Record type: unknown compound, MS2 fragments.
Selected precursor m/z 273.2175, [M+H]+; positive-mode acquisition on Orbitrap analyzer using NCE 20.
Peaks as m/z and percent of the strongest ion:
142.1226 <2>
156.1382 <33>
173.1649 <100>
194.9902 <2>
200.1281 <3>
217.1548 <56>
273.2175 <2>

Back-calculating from [M+H]+, 273.2175 - 1.0073 yields a neutral mass of 272.2102 Da.
At 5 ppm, C14H28N2O3 stands as the lone formula (error +0.8 ppm, RDBE 2).
Given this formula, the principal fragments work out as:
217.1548 C10H21N2O3+, loss of butene (C4H8)
173.1649 C9H21N2O+, loss of a Boc group, as isobutene + CO2 (C5H8O2)
156.1382 C9H18NO+, loss of C5H11NO2
Pieces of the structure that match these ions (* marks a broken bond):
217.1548 *OC(=O)N(C)C(CN)CC1CCCOC1
173.1649 *N(C)C(CN)CC1CCCOC1
156.1382 *CC(CC1CCCOC1)N(*)C
We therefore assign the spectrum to CN(C(=O)OC(C)(C)C)C(CN)CC1CCCOC1, a compound of formula C14H28N2O3.
